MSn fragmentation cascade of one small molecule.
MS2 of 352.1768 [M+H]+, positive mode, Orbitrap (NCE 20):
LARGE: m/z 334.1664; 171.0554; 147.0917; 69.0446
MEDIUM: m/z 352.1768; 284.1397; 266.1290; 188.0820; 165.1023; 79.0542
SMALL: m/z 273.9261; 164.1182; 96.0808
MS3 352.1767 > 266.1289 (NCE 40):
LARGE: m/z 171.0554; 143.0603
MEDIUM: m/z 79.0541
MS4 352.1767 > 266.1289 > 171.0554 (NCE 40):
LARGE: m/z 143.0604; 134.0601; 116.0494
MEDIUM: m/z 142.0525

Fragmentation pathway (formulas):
C19H22N5O2+ -(C3H6N2O)-> C16H16N3O+ -(C6H9N)-> C10H7N2O+
FORMULA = C19H21N5O2
SMILES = O=C(NC1CC(Cn2cccn2)CC1O)c1cccc(-c2ccn[nH]2)c1
